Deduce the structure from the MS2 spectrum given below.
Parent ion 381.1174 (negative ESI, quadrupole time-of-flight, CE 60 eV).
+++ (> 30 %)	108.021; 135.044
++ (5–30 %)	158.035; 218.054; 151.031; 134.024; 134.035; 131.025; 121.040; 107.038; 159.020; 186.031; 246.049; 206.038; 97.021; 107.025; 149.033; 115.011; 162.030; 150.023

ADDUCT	[M-H]-
FORMULA	C17H17F3N4O3
SMILES	COc1ccccc1N1CC(C(=O)Nc2cnn(CC(F)(F)F)c2)CC1=O
NAME	1-(2-methoxyphenyl)-5-oxo-N-[1-(2,2,2-trifluoroethyl)-1H-pyrazol-4-yl]pyrrolidine-3-carboxamide
